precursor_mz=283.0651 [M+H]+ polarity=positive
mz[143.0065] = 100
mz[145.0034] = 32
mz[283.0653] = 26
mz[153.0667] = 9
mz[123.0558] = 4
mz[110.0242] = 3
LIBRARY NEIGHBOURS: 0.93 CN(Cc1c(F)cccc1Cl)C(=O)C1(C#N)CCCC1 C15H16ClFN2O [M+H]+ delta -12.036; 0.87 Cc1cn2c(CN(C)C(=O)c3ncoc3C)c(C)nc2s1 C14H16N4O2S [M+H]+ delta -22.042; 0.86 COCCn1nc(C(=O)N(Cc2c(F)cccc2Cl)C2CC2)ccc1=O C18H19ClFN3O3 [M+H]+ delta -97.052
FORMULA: C13H12ClFN2O2
GROUPS: amide, benzene ring, aryl fluoride, aryl chloride
SMILES: Cc1cc(C(=O)N(C)Cc2c(F)cccc2Cl)on1
INSTRUMENT: Bruker timsTOF Pro 2
COLLISION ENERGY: 20 eV
CCS: 157.2
